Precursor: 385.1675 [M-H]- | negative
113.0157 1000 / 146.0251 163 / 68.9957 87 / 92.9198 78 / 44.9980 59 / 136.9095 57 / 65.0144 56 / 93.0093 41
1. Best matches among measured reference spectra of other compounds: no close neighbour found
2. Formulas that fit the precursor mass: C15H24ClFN8O (+0.6 ppm), C20H23FN4O3 (-1.7 ppm), C16H32Cl2N2O4 (+2.2 ppm), C13H28F2N6OS2 (+3.5 ppm), C14H28ClFN4O5 (+4.0 ppm); 47 CHNOPSFCl formulas within 5 ppm
3. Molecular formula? C20H23FN4O3
4. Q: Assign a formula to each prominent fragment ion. 146.0251 C8H4NO2-, 113.0157 C4H2FN2O-, 65.0144 C3HN2-
5. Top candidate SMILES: O(C)c1cccc(NC(=O)N2CC3CCCC3(COc3ncc(F)cn3)C2)c1
6. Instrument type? Orbitrap ID-X
7. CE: NCE 60%
